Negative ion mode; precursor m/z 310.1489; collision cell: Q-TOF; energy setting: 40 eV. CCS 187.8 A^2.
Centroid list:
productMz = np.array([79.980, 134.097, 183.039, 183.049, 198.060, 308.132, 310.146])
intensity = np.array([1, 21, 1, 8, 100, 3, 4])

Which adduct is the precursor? [M-H]-. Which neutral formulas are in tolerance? C16H25NO3S (+2.1 ppm), C17H18FN5 (+5.0 ppm), C13H23F2NO5 (+5.6 ppm), C9H22FN7O2S (+7.1 ppm); 24 CHNOPSFCl formulas within 10 ppm. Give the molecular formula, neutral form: C16H25NO3S. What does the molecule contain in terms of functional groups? alcohol, sulfonamide, benzene ring. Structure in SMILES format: CC(C)c1cccc(S(=O)(=O)NC2CCCC2(C)CO)c1.
